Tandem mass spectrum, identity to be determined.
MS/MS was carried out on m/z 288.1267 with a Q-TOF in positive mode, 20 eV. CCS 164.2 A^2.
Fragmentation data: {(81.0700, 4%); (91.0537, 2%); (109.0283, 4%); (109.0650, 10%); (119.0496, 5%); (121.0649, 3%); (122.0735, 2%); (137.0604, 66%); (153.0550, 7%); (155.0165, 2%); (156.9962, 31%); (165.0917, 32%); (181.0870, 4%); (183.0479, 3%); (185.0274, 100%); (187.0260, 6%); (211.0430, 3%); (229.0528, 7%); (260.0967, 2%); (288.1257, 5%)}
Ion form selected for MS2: [M+H]+
Formula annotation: C13H21NO4S
Report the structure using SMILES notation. CCCNS(=O)(=O)c1cc(OCC)ccc1OCC
